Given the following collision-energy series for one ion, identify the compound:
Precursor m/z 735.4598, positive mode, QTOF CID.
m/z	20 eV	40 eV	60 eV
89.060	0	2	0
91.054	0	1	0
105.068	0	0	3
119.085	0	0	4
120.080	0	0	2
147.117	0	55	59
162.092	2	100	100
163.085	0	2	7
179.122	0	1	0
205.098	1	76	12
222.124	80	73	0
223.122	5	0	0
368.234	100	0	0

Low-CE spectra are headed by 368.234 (C22H30N3O2+); high-CE spectra are headed by 162.092 (C10H12NO+).
{"adduct": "[2M+H]+", "formula": "C22H29N3O2", "smiles": "CC(=O)Nc1cccc(C(C)NC(=O)NC(C)c2ccc(C(C)C)cc2)c1"}
